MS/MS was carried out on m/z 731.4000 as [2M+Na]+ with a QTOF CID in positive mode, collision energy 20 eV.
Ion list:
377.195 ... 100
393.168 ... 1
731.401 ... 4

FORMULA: C20H26N4O2
FRAGMENTS: 377.195 C20H26N4NaO2+
